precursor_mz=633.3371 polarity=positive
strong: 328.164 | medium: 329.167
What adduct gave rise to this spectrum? [2M+Na]+
Theoretical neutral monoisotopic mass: 305.1739
From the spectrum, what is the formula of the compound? C16H23N3O3
Assigned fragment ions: 328.164 C16H23N3NaO3+
Instrument: Bruker timsTOF Pro 2
CE: 60 eV
Collision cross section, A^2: 242.4
